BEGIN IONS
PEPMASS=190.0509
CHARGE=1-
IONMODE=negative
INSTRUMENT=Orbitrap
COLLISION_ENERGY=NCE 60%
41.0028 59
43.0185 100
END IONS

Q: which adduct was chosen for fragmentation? [M-H]-. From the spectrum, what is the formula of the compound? C10H9NO3. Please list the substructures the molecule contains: carboxylic acid, benzene ring. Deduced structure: c1cccc(C2=NOC(C(=O)O)C2)c1.
